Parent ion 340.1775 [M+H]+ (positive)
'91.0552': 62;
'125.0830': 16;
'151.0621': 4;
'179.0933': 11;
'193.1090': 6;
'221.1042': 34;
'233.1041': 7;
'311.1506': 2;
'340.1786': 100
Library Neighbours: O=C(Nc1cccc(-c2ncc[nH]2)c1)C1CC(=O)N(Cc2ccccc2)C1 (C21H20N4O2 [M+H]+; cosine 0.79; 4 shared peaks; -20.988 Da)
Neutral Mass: 339.1695
Candidate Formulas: C18H21N5O2 (+2.1 ppm), C17H26ClN3O2 (-3.3 ppm), C11H26FN7S2 (+8.0 ppm); 33 CHNOPSFCl formulas within 10 ppm
Formula: C18H21N5O2
Fragments: 233.1041 C11H13N4O2+; 221.1042 C10H13N4O2+; 193.1090 C9H13N4O+; 179.0933 C8H11N4O+; 151.0621 C6H7N4O+; 125.0830 C5H9N4+; 91.0552 C7H7+
Diagnostic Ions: 91.0552 = benzyl/tropylium
Groups: amide, lactam, benzene ring
Smiles: O=C(Nc1nncn1C1CC1)C1CCC(=O)N(Cc2ccccc2)C1
Instrument: Bruker timsTOF Pro 2
Collision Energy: 20/40/60 eV combined
Ccs: 170.1
